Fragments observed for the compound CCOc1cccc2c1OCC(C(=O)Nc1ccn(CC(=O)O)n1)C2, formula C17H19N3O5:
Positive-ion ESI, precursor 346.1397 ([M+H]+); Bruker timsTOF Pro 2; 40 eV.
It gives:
91.055:22 96.057:86 103.055:35 108.056:28 121.065:63 122.036:45 123.045:26 123.052:10 131.051:51 142.062:65 149.061:100 151.076:16 154.062:37 177.054:12 177.092:97 178.062:72
